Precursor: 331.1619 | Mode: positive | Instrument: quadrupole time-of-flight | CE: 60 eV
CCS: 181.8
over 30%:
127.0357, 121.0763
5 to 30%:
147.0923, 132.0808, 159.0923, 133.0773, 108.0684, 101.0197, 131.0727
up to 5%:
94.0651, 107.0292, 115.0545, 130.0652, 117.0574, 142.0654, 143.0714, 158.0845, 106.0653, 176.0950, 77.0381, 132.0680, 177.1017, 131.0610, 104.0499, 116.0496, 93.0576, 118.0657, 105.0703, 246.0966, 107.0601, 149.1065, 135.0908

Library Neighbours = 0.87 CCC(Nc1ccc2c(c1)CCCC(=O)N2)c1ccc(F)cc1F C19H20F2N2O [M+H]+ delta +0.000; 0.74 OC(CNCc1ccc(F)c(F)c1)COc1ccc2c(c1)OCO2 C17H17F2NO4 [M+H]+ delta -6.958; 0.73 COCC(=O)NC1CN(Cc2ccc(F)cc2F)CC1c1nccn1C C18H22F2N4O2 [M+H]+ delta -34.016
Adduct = [M+H]+
Candidate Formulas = C14H26N4OS2 (-0.5 ppm), C19H20F2N2O (+0.8 ppm), C11H27N2O7P (-2.9 ppm), C14H29ClFO3P (+5.9 ppm), C13H22F4N2O3 (-6.2 ppm); 44 CHNOPSFCl formulas within 10 ppm
Formula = C19H20F2N2O
Fragments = 132.0808 C9H10N+; 131.0727 C9H9N+; 130.0652 C9H8N+; 127.0357 C7H5F2+; 121.0763 C7H9N2+; 115.0545 C9H7+; 108.0684 C6H8N2+; 107.0292 C7H4F+
Groups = lactam, aniline nitrogen, benzene ring, aryl fluoride
Smiles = CCC(Nc1ccc2c(c1)CCCC(=O)N2)c1cc(F)ccc1F
Name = 7-{[1-(2,5-difluorophenyl)propyl]amino}-2,3,4,5-tetrahydro-1H-1-benzazepin-2-one
